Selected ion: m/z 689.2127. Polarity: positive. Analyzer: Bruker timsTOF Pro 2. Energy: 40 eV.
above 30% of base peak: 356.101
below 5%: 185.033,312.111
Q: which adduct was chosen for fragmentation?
[2M+Na]+
Assigned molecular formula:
C19H15N3O3
Detected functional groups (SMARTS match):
benzene ring
Which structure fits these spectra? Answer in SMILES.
Cc1oc(-c2ccccc2)nc1Cn1c(-c2ccccc2)noc1=O
